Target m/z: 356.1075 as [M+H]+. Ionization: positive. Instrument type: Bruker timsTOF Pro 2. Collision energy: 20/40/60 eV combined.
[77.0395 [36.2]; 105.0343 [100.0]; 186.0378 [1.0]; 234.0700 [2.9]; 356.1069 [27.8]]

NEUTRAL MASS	355.0991
FORMULA	C18H17N3O3S
FRAGMENTS	105.0343 C7H5O+, 77.0395 C6H5+
SMILES	O=C(c1ccccc1)N1CCC(Cn2c(-c3cccs3)noc2=O)C1
NAME	4-[(1-benzoylpyrrolidin-3-yl)methyl]-3-(thiophen-2-yl)-4,5-dihydro-1,2,4-oxadiazol-5-one
